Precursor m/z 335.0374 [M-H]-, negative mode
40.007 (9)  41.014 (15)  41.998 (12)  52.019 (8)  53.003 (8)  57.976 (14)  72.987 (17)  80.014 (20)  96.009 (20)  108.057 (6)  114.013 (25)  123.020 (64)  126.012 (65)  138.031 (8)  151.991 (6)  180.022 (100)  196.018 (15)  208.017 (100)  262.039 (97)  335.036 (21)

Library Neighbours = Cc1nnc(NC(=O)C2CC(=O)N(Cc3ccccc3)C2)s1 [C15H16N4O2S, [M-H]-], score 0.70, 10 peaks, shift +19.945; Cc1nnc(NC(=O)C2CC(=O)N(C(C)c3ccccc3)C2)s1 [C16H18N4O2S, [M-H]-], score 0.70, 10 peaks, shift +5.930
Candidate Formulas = C14H13ClN4O2S (-0.3 ppm), C14H10ClF5N2 (-1.8 ppm), C11H11ClF2N4O4 (+2.9 ppm), C13H17ClO6S (+3.7 ppm); 62 CHNOPSFCl formulas within 5 ppm
Formula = C14H13ClN4O2S
Diagnostic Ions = 41.998 = cyanate
Smiles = N(C(=O)C1CC(=O)N(c2ccc(Cl)cc2)C1)c1nnc(C)s1
Instrument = Orbitrap ID-X, MSn scans merged into one pseudo-MS2
Collision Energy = stepped or merged NCE 20/40/45/60
